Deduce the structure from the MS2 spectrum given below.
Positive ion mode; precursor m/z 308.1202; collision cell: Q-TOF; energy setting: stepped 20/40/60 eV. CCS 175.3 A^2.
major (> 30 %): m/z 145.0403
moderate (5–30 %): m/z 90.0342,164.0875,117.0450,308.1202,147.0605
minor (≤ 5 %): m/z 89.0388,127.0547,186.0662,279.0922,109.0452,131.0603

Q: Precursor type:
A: [M+H-H2O]+
Q: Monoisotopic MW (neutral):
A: 325.1227
Q: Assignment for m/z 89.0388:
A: C7H5+
Q: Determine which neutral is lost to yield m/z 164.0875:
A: C8H4N2O
Q: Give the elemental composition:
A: C18H16FN3O2
Q: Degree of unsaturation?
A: 12
Q: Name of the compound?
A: 5-(4-fluorophenyl)-1-(1H-indazole-3-carbonyl)pyrrolidin-3-ol
Q: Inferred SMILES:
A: O=C(c1n[nH]c2ccccc12)N1CC(O)CC1c1ccc(F)cc1
